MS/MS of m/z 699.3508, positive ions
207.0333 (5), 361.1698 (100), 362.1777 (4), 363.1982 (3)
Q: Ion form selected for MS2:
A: [2M+Na]+
Q: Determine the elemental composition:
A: C15H25F3N2O3
Q: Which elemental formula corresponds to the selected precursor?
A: C30H50F6N4NaO6+
Q: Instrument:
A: Bruker timsTOF Pro 2
Q: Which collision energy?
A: 60 eV
Q: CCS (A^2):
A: 247.1
